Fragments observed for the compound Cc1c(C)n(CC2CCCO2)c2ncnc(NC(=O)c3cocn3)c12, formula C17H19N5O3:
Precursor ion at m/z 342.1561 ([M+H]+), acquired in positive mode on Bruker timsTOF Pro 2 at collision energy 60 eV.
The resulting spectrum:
96.008 , 48
119.061 , 15
133.077 , 7
134.072 , 7
146.072 , 100
148.087 , 8
158.072 , 7
160.086 , 10
161.083 , 11
162.090 , 10
163.098 , 20
164.083 , 7
175.099 , 19
189.078 , 62
230.104 , 16
273.135 , 9
Ion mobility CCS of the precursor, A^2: 178.8
